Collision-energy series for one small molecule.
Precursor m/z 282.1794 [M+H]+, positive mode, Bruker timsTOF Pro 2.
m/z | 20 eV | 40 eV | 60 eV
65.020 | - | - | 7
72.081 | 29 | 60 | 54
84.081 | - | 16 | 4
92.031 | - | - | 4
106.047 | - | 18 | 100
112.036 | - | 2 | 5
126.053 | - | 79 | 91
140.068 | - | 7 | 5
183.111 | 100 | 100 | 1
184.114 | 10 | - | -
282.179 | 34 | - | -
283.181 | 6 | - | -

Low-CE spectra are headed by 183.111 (C7H14F3N2+); high-CE spectra are headed by 106.047 (C4H6F2N+).
Fragments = 183.111 C7H14F3N2+, 126.053 C4H7F3N+, 106.047 C4H6F2N+, 84.081 C5H10N+, 72.081 C4H10N+
Formula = C12H22F3N3O
Smiles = CCCC(N)C(=O)N1CCN(CC(F)(F)F)C(C)C1
